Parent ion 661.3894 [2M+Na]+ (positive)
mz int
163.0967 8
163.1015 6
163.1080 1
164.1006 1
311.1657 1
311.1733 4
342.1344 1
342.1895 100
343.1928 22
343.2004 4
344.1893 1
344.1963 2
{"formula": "C16H25N5O2", "fragments": "342.1895 C16H25N5NaO2+", "rdbe": "7", "groups": "amide, urea, pyrazole", "smiles": "O=C(NCCCn1cccn1)N1CCCN(C(=O)C2CC2)CC1", "instrument": "Bruker timsTOF Pro 2", "collision_energy": "40 eV", "ccs": "251.9"}
